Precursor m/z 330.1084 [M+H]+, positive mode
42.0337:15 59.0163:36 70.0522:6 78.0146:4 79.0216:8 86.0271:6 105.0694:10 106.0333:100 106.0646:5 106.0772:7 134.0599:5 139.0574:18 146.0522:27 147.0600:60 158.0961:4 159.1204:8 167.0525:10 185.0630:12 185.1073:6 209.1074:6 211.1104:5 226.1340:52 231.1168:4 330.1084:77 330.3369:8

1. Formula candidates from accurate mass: C14H17F2N3O2S (+0.5 ppm), C19H20ClNS (+1.9 ppm), C11H15F4N3O4 (+3.8 ppm); 28 CHNOPSFCl formulas within 5 ppm
2. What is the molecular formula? C14H17F2N3O2S
3. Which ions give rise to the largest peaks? 185.0630 C9H13O2S+, 167.0525 C9H11OS+, 146.0522 C5H6F2N3+, 139.0574 C8H11S+, 105.0694 C8H9+
4. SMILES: c1(C)[nH]nc(C(F)F)c1NS(=O)(=O)c1c(C)cc(C)cc1C
5. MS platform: Orbitrap ID-X
6. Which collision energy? NCE 20/30/60 merged
